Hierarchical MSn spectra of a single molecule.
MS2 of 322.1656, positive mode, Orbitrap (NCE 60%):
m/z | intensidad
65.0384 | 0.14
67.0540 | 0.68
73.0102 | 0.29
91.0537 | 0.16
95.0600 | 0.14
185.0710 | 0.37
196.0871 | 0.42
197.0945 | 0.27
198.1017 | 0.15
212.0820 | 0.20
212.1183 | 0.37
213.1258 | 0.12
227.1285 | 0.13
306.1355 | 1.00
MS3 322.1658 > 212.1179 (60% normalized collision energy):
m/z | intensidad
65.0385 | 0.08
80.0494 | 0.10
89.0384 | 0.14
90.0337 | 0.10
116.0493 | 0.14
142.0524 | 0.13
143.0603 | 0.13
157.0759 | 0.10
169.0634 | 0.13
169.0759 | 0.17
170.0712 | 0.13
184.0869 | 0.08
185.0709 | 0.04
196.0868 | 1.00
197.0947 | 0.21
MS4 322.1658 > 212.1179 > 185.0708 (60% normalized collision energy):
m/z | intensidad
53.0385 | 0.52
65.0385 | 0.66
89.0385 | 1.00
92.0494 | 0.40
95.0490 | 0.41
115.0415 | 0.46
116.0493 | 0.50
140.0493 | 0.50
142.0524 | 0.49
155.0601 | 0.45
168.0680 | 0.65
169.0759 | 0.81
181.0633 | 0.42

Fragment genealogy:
C18H20N5O+ -(C5H6N2O)-> C13H14N3+
Name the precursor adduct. [M+H]+. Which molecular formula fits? C18H19N5O. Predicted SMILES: Cc1ccc(Oc2ccc(Nc3cc(C(C)C)ncn3)cc2)nn1.
